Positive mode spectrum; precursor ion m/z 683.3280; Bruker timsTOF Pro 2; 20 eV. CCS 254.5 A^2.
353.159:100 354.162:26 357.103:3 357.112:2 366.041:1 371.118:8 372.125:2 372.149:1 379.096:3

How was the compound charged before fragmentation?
[2M+Na]+
Deduce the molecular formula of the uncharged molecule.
C17H22N4O3
Parent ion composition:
C34H44N8NaO6+
Q: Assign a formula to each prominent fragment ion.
353.159 C17H22N4NaO3+
